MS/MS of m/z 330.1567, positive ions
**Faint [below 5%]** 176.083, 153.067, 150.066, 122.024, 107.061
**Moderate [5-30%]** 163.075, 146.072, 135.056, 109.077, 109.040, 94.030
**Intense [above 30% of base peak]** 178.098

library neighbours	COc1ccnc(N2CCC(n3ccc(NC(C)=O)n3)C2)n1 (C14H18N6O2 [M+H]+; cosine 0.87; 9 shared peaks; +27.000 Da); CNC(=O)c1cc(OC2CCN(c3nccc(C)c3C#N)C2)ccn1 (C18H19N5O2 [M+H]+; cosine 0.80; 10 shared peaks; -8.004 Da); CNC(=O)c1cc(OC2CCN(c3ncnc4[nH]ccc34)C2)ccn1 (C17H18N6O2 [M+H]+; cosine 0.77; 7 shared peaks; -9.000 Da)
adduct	[M+H]+
formula	C16H19N5O3
precursor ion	C16H20N5O3+
groups	amide; methoxy; pyridine; pyrrolidine; pyrimidine
smiles	CNC(=O)c1cc(OC2CCN(c3nccc(OC)n3)C2)ccn1
name	4-{[1-(4-methoxypyrimidin-2-yl)pyrrolidin-3-yl]oxy}-N-methylpyridine-2-carboxamide
instrument	Bruker timsTOF Pro 2
collision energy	40 eV
ccs	171.9
